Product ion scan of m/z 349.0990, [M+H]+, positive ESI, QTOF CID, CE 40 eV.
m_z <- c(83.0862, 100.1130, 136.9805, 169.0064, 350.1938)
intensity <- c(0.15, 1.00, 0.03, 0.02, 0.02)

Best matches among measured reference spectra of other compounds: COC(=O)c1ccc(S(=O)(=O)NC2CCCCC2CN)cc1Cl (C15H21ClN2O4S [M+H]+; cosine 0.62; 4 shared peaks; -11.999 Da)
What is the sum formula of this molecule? C14H21ClN2O4S
Precursor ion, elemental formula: C14H22ClN2O4S+
Best-matching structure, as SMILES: CCC(CC)(CN)NS(=O)(=O)c1ccc(C(=O)OC)c(Cl)c1
